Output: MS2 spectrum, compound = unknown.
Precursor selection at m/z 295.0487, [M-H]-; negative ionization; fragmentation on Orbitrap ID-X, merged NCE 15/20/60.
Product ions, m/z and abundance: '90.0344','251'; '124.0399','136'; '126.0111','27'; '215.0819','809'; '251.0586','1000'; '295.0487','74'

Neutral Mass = 296.0564
Precursor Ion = C13H12ClN2O4-
Fragments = 251.0586 C12H12ClN2O2-; 215.0819 C12H11N2O2-; 124.0399 C6H6NO2-; 90.0344 C6H4N-
Neutral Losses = CO2 (carbon dioxide) to 251.0586
Formula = C13H13ClN2O4
Rdbe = 8
Groups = carboxylic acid, amide, benzene ring, aryl chloride
Smiles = O=C(CNC(=O)C1CC1)Nc1ccc(Cl)c(C(=O)O)c1
